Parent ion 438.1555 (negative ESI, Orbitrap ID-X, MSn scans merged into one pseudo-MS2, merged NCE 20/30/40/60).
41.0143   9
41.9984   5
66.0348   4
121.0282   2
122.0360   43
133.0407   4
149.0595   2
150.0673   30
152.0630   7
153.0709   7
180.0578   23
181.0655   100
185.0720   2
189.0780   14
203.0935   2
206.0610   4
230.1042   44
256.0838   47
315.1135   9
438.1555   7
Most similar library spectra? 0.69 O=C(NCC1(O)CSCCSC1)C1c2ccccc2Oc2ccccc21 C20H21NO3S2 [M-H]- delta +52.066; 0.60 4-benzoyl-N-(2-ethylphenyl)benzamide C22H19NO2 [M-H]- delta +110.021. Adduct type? [M-H]-. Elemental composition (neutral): C25H21N5O3. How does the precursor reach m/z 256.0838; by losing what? C13H10O. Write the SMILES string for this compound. Cc1cc(NC(=O)C2c3ccccc3Oc3ccccc32)n(-c2nc(=O)c3c([nH]2)CCC3)n1.
